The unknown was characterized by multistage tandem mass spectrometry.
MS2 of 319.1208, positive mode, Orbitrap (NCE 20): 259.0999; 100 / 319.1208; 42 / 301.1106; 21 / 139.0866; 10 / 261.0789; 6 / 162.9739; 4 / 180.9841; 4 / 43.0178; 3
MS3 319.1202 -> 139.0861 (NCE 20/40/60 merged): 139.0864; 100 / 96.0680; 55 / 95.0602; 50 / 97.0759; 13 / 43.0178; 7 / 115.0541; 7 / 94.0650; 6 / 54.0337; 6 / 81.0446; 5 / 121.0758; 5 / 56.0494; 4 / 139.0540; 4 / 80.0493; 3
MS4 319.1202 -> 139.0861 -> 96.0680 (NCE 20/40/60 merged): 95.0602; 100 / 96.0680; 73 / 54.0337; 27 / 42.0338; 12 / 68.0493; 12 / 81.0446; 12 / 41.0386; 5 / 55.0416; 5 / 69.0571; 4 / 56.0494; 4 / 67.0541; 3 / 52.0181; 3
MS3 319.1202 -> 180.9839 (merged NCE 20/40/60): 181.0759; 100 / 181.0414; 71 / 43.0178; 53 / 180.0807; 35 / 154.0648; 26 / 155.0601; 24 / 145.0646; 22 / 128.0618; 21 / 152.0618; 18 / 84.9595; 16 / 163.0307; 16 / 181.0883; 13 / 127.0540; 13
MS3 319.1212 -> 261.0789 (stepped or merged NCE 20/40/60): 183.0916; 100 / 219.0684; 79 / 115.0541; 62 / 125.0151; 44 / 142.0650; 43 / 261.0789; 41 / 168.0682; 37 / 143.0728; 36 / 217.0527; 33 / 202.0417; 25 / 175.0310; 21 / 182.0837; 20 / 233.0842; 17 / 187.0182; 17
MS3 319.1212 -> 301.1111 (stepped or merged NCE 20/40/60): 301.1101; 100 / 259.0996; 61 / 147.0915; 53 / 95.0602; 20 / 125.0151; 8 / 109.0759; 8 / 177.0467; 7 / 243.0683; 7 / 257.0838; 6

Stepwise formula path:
C17H20ClN2O2+ -(C10H9ClO)-> C7H11N2O+ -(C2H3O)-> C5H8N2+
C17H20ClN2O2+ -(C3H6O)-> C14H14ClN2O+
C17H20ClN2O2+ -(H2O)-> C17H18ClN2O+
Adduct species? [M+H]+. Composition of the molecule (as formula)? C17H19ClN2O2. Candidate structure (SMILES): n1[nH]c(C)c2c1CC(C)(O)C(C(C)=O)C2c1ccc(Cl)cc1. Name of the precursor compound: 1-[4-(4-chlorophenyl)-6-hydroxy-3,6-dimethyl-4,5,6,7-tetrahydro-2H-indazol-5-yl]ethanone.
